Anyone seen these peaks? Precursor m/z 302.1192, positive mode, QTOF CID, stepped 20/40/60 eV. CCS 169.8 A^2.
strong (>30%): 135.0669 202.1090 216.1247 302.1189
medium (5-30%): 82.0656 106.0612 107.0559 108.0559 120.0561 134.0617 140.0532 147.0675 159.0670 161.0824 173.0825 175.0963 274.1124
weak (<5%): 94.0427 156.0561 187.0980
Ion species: [M+H]+. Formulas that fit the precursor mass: C8H18F2N5O3P (+1.3 ppm), C13H15N7S (+3.2 ppm), C11H18F3NO5 (-5.9 ppm), C11H21ClFNO5 (+8.9 ppm); 40 CHNOPSFCl formulas within 10 ppm. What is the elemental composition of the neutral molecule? C13H15N7S. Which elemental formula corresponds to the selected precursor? C13H16N7S+. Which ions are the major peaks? 216.1247 C11H14N5+, 202.1090 C10H12N5+, 173.0825 C9H9N4+, 161.0824 C8H9N4+, 147.0675 C7H7N4+, 135.0669 C6H7N4+, 120.0561 C6H6N3+, 82.0656 C5H8N+. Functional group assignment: tertiary amine, pyrrolidine, imidazole. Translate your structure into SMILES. c1cn2nc(NC3CCN(Cc4csnn4)C3)ccc2n1. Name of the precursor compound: N-{imidazo[1,2-b]pyridazin-6-yl}-1-[(1,2,3-thiadiazol-4-yl)methyl]pyrrolidin-3-amine.
